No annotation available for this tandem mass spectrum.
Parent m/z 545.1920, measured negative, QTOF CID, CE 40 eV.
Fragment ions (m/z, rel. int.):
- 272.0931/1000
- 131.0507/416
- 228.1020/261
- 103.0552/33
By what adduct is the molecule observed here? [2M-H]-. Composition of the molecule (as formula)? C15H15NO4. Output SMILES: Cc1c(C(=O)N2CCC(C(=O)O)C2)oc2ccccc12.
